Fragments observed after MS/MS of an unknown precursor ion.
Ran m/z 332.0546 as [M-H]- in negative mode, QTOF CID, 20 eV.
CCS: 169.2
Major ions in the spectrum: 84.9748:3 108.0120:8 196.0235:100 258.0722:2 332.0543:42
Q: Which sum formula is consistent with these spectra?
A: C12H16FN3O3S2
Q: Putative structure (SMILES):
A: S(=O)(=O)(N(C)C)N1CSCC1C(=O)Nc1cccc(F)c1
